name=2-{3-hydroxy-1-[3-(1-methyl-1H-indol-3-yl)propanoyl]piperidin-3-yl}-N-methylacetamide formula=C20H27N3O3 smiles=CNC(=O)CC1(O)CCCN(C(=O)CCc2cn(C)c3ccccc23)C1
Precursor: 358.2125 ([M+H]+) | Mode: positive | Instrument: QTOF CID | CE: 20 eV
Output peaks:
- > 30 %: 155.1184 [C8H15N2O+] 173.1292 [C8H17N2O2+] 340.2017 [C20H26N3O2+] 358.2126 [C20H28N3O3+]
- 5–30 %: 144.0814 [C10H10N+] 186.0918 [C12H12NO+]
- ≤ 5 %: 96.0808 [C6H10N+] 126.0916 [C7H12NO+]
Collision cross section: 174.5
